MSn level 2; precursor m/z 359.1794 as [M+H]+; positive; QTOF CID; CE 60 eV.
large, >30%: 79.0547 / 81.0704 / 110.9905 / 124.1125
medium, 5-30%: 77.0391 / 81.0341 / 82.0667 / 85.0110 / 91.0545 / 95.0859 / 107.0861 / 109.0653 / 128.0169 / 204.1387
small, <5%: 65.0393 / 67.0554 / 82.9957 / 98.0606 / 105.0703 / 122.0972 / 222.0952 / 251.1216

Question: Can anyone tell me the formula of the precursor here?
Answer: C20H27N2O2S+
Question: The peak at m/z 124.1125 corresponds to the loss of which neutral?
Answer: C12H13NO2S
Question: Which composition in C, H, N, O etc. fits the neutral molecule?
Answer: C20H26N2O2S
Question: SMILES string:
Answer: C1CC2(C1)CC2C(=O)N1CCC2CCC(NC(=O)c3ccsc3)C1C2
